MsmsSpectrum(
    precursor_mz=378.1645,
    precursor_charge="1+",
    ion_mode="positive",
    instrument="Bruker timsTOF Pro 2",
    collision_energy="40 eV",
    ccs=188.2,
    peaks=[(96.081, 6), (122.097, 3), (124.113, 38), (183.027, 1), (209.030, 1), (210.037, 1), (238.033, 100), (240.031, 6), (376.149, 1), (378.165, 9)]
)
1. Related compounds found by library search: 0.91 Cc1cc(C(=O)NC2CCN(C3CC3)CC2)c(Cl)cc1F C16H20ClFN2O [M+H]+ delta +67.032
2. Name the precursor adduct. [M+H]+
3. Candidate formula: C22H23N3OS
4. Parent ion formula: C22H24N3OS+
5. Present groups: amide, tertiary amine, nitrile, benzene ring, piperidine, pyrrolidine
6. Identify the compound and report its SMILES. O=C(NC1CCN2CCCCC12)c1ccccc1Sc1ccccc1C#N
